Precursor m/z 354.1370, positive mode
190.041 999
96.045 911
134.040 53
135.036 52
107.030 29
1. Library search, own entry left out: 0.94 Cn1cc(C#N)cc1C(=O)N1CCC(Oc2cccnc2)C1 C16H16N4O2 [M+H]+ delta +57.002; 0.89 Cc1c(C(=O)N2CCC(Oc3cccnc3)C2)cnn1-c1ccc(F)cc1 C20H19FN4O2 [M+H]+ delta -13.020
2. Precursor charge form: [M+H]+
3. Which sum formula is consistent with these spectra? C18H16FN5O2
4. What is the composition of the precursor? C18H17FN5O2+
5. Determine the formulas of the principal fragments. 190.041 C9H5FN3O+, 96.045 C5H6NO+
6. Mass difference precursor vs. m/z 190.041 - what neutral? C9H12N2O
7. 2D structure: O=C(c1cnn(-c2ccc(F)cc2)n1)N1CCC(Oc2cccnc2)C1
8. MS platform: Bruker timsTOF Pro 2
9. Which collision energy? 40 eV
10. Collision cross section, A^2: 188.6
